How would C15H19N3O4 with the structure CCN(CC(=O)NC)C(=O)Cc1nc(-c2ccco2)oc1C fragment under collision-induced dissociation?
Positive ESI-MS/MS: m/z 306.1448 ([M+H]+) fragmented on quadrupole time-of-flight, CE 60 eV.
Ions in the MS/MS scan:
(69.0344, 45)|(94.0294, 999)|(95.0133, 555)|(112.0761, 23)|(162.0554, 435)|(190.0504, 74)
